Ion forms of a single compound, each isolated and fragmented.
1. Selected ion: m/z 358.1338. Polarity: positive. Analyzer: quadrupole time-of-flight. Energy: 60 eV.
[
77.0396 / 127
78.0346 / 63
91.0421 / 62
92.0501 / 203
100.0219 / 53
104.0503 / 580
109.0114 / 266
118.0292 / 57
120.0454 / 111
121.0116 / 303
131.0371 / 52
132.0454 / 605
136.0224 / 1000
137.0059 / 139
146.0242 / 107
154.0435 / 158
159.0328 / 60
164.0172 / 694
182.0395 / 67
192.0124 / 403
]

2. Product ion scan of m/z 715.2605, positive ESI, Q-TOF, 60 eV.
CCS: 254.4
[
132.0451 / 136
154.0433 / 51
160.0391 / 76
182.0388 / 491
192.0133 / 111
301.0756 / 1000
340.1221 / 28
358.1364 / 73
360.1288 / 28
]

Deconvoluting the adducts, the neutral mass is 357.1265 from 358.1338 as [M+H]+; 357.1266 from 715.2605 as [2M+H]+.
1. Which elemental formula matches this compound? C17H19N5O2S
2. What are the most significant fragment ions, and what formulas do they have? from the [2M+H]+ precursor, 301.0756 C14H13N4O2S+; 182.0388 C7H8N3OS+; 160.0391 C9H6NO2+; 154.0433 C6H8N3S+; 132.0451 C8H6NO+
3. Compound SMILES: O=C(CSc1nncn1C1CC1)Nc1cccc(C(=O)NC2CC2)c1
